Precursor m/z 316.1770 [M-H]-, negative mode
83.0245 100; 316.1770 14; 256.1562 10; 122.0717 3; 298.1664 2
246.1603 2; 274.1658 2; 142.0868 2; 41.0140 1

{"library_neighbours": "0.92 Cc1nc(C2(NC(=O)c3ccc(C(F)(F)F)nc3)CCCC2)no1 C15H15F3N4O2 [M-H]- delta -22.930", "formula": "C16H23N5O2", "fragments": "256.1562 C14H18N5-; 83.0245 C3H3N2O-", "groups": "amide, pyrazole", "smiles": "Cc1nc(C(C)(C)NC(=O)c2cc(C3CCCCC3)[nH]n2)no1", "name": "3-cyclohexyl-N-[2-(5-methyl-1,2,4-oxadiazol-3-yl)propan-2-yl]-1H-pyrazole-5-carboxamide", "instrument": "Orbitrap ID-X", "collision_energy": "20% (normalized)"}
